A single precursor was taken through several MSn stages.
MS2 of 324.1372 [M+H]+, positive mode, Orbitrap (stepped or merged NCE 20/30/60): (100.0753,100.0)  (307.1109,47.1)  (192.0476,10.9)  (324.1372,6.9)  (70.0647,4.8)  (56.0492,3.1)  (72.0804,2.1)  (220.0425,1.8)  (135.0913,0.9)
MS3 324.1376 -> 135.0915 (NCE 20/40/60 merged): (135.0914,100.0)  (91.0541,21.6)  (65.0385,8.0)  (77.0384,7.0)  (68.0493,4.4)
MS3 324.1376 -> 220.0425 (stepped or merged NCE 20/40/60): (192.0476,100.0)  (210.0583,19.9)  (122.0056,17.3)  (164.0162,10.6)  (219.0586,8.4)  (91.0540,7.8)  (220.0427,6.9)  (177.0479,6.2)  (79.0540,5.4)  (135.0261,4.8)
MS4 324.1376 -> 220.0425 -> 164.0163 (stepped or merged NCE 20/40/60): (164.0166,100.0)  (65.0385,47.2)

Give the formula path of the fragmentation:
C15H22N3O3S+ -(C4H12N2O)-> C11H10NO2S+ -(C3H4O)-> C8H6NOS+
Proposed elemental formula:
C15H21N3O3S
SMILES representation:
NC(=O)c1c(NC(=O)CN2CCOCC2)sc2c1CCCC2
